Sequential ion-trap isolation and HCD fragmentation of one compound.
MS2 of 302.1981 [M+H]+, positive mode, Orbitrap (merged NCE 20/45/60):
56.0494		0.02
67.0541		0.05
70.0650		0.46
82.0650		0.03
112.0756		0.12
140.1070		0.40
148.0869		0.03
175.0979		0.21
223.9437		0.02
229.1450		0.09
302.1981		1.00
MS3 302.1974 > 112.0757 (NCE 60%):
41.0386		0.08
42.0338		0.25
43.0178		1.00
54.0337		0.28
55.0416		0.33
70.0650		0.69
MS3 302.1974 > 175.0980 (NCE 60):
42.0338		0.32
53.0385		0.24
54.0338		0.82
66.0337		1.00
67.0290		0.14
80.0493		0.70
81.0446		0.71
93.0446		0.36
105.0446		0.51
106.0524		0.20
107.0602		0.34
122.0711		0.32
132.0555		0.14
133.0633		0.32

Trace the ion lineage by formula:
C16H24N5O+ -(C10H14N4)-> C6H10NO+
C16H24N5O+ -(C7H13NO)-> C9H11N4+
Question: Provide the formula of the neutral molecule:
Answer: C16H23N5O
Question: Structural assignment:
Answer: CC(=O)N(C)C1CCN(c2cc(C)nc3cc(C)nn23)CC1
Question: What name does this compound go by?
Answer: N-(1-{2,5-dimethylpyrazolo[1,5-a]pyrimidin-7-yl}piperidin-4-yl)-N-methylacetamide
